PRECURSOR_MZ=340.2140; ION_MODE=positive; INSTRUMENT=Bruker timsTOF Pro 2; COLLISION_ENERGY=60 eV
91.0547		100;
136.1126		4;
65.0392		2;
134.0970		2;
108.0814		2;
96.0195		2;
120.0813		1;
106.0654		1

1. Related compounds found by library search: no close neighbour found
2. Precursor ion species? [M+H]+
3. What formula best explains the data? C19H25N5O
4. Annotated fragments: 136.1126 C9H14N+; 91.0547 C7H7+
5. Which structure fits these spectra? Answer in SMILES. O=C(c1c[nH]nn1)N1CCCC1C1CCN(Cc2ccccc2)CC1
6. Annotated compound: 1-benzyl-4-[1-(1H-1,2,3-triazole-4-carbonyl)pyrrolidin-2-yl]piperidine
